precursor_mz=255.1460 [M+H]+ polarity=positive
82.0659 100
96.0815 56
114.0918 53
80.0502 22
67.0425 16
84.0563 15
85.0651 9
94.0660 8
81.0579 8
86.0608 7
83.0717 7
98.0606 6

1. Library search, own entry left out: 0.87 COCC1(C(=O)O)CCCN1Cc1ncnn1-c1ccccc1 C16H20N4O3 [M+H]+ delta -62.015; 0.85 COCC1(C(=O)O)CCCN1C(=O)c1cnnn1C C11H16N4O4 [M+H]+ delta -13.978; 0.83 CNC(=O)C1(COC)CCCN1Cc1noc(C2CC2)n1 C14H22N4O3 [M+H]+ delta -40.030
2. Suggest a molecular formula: C11H18N4O3
3. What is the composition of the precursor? C11H19N4O3+
4. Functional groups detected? carboxylic acid; methoxy; tertiary amine; pyrrolidine
5. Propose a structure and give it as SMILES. COCC1(C(=O)O)CCCN1Cc1cnnn1C
6. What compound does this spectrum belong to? 2-(methoxymethyl)-1-[(1-methyl-1H-1,2,3-triazol-5-yl)methyl]pyrrolidine-2-carboxylic acid
7. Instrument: Bruker timsTOF Pro 2
8. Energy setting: 60 eV
9. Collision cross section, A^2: 153.3
